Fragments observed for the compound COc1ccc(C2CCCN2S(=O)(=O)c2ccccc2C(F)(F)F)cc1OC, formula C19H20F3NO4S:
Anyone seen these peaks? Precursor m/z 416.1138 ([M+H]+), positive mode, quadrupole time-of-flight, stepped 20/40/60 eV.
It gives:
117.070; 4 C9H9+
121.065; 5
129.071; 3
144.058; 4
145.027; 7 C7H4F3+
145.065; 9
159.081; 7
160.089; 30
161.061; 5
176.084; 7
191.107; 100
278.046; 6 C11H11F3NO2S+
Ion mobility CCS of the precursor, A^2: 178.8
